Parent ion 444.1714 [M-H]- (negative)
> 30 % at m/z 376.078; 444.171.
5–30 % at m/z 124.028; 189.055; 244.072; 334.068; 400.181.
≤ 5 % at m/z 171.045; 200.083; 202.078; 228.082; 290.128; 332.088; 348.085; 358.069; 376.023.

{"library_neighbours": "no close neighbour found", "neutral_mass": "445.1802", "candidate_formulas": "C29H23N3O2 (-0.8 ppm), C24H24ClN7 (+1.1 ppm), C14H21F6N9O (+3.0 ppm), C26H24FN3O3 (-3.4 ppm); 88 CHNOPSFCl formulas within 5 ppm", "formula": "C26H24FN3O3", "precursor_ion": "C26H23FN3O3-", "fragments": "400.181 C25H23FN3O-; 244.072 C12H10N3O3-; 124.028 C5H4N2O2-", "neutral_losses": "CO2 (carbon dioxide) to 400.181", "rdbe": "16", "smiles": "O=C(O)c1cnc(CN(Cc2ccc(F)cc2)Cc2ccc(OCc3ccccc3)cc2)[nH]1", "instrument": "Orbitrap ID-X", "collision_energy": "NCE 20%"}
